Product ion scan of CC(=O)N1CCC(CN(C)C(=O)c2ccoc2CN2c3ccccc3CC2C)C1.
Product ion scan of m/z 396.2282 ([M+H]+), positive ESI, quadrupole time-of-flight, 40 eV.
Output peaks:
82.0654:34 <C5H8N+>,109.0288:36 <C6H5O2+>,118.0653:9 <C8H8N+>,124.0760:9 <C7H10NO+>,132.0814:9 <C9H10N+>,133.0886:7 <C9H11N+>,157.1343:5 <C8H17N2O+>,176.1076:5 <C11H14NO+>,184.1129:7 <C13H14N+>,199.0647:9 <C12H9NO2+>,212.1077:10 <C14H14NO+>,221.1294:51 <C12H17N2O2+>,223.0841:11,238.0866:6 <C15H12NO2+>,240.1029:100 <C15H14NO2+>
CCS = 187.7
